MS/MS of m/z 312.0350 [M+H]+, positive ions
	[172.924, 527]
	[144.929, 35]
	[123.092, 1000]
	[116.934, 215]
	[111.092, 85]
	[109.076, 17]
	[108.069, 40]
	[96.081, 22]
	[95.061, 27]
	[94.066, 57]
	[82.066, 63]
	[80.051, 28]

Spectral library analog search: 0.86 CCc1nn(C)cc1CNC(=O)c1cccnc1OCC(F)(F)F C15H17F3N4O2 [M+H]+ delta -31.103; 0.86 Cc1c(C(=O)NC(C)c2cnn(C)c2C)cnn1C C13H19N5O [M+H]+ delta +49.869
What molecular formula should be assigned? C12H14BrN3O2
SMILES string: Cc1nn(C)c(C)c1CNC(=O)c1ccc(Br)o1
Identify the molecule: 5-bromo-N-[(1,3,5-trimethyl-1H-pyrazol-4-yl)methyl]furan-2-carboxamide
Which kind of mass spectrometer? Bruker timsTOF Pro 2
Collision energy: 60 eV
Collision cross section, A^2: 166.3
